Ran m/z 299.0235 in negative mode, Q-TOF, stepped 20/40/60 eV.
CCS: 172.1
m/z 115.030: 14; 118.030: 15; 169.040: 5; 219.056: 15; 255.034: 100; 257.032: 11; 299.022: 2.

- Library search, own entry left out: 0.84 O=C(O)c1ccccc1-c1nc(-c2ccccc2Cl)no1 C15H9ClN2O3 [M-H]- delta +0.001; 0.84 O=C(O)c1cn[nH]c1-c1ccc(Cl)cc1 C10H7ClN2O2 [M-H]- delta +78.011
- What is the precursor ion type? [M-H]-
- Which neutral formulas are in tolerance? C15H9ClN2O3 (+2.0 ppm), C11H2F2N8O (-4.0 ppm), C13H5F5N2O (-4.8 ppm), C11H7F3N4OS (+5.0 ppm); 71 CHNOPSFCl formulas within 10 ppm
- Molecular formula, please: C15H9ClN2O3
- Interpreted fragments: 255.034 C14H8ClN2O-, 219.056 C14H7N2O-, 115.030 C7H3N2-
- What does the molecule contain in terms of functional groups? carboxylic acid, benzene ring, aryl chloride
- Write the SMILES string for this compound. O=C(O)c1ccccc1-c1nc(-c2ccc(Cl)cc2)no1
- Proposed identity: 2-[3-(4-chlorophenyl)-1,2,4-oxadiazol-5-yl]benzoic acid
